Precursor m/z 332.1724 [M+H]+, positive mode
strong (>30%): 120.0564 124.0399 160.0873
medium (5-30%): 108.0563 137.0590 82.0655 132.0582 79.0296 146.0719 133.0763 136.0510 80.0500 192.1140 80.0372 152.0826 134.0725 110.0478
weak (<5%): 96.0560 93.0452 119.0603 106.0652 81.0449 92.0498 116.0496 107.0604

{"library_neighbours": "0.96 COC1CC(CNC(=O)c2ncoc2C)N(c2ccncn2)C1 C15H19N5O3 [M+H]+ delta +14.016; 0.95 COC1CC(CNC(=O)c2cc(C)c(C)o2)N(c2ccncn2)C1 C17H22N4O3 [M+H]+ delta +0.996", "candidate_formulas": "C9H27ClN7O2P (-0.3 ppm), C10H27Cl2N7O (-0.9 ppm), C16H21N5O3 (+2.1 ppm); 35 CHNOPSFCl formulas within 10 ppm", "formula": "C16H21N5O3", "smiles": "CCc1ocnc1C(=O)NCC1CC(OC)CN1c1ccncn1", "instrument": "Bruker timsTOF Pro 2", "collision_energy": "60 eV", "ccs": "180.5"}
